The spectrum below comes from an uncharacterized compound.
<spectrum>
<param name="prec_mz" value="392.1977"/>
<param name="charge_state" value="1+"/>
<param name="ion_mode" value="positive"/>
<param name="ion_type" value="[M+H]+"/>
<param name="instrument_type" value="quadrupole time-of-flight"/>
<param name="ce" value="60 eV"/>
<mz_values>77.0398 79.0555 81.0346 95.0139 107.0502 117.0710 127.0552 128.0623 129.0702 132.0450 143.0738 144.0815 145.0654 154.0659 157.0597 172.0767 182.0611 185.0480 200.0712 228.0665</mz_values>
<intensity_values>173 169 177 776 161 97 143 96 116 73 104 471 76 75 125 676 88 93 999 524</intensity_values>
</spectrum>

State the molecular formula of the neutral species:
C23H25N3O3
Elucidated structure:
Cc1ccc(C(=O)NCC(c2ccccc2)N(C)C)cc1NC(=O)c1ccco1
